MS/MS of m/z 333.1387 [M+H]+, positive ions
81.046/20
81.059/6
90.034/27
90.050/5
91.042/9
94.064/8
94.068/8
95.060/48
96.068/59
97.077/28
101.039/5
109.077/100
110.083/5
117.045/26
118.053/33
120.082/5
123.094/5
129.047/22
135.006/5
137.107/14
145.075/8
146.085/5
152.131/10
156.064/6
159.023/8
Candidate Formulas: C16H20N4O2S (+2.2 ppm), C9H17FN10OS (+6.8 ppm), C10H20ClF3N6O (-7.5 ppm); 65 CHNOPSFCl formulas within 10 ppm
Formula: C16H20N4O2S
Smiles: Cc1nn(CC(C)C)c(C)c1S(=O)(=O)Nc1ccccc1C#N
Name: N-(2-cyanophenyl)-3,5-dimethyl-1-(2-methylpropyl)-1H-pyrazole-4-sulfonamide
Instrument: Bruker timsTOF Pro 2
Collision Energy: 60 eV
Ccs: 171.4
